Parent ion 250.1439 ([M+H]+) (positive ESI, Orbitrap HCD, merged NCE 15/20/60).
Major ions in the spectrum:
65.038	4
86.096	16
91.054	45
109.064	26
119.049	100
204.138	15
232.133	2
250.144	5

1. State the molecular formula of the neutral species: C14H19NO3
2. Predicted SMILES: Cc1cccc(C(=O)NC(CC(C)C)C(=O)O)c1
